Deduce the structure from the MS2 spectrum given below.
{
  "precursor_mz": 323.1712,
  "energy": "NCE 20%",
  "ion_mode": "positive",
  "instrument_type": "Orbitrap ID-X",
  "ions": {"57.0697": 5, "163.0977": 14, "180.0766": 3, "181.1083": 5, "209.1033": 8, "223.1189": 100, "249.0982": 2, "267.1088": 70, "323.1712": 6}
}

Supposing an [M+H]+ ion, M works out to 323.1712 - 1.0073 = 322.1639 Da.
Only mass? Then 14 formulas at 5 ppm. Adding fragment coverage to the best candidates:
C15H22N4O4 -0.6 ppm, 100%
C15H30O3S2 +0.9 ppm, 92%
C9H23N8O3P +2.6 ppm, 88%
Note: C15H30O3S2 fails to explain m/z 163.0977, but C15H22N4O4 accounts for it as C8H11N4+.
Formula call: C15H22N4O4 | -0.6 ppm | RDBE 7
Can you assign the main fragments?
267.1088 C11H15N4O4+, loss of butene (C4H8)
223.1189 C10H15N4O2+, loss of a Boc group, as isobutene + CO2 (C5H8O2)
209.1033 C9H13N4O2+, loss of C6H10O2
181.1083 C8H13N4O+, loss of C7H10O3
163.0977 C8H11N4+, loss of C7H12O4
Our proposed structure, N1(c2cncc(C(=O)OC)n2)CCN(C(=O)OC(C)(C)C)CC1, matches the formula C15H22N4O4.
